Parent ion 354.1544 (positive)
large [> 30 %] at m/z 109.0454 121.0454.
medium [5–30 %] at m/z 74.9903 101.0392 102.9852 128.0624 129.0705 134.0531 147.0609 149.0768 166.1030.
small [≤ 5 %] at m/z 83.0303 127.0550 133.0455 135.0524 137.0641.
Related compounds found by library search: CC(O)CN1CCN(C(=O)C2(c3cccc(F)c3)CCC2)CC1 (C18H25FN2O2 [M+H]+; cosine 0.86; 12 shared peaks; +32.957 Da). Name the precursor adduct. [M+H]+. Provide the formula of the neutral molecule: C18H24FNO3S. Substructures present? amide; sulfone; benzene ring; aryl fluoride. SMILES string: O=C(CCS(=O)(=O)C1CCCC1)NCC1(c2ccc(F)cc2)CC1. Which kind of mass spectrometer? Bruker timsTOF Pro 2. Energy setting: 60 eV. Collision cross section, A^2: 183.7.
